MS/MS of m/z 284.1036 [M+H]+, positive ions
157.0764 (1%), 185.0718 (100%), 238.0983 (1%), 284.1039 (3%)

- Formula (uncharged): C15H13N3O3
- Calculated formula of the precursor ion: C15H14N3O3+
- SMILES: Cc1cc(OCC(=O)Nc2cccc3cccnc23)no1
- Which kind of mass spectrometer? Bruker timsTOF Pro 2
- CE: 20 eV
- Collision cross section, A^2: 161.0
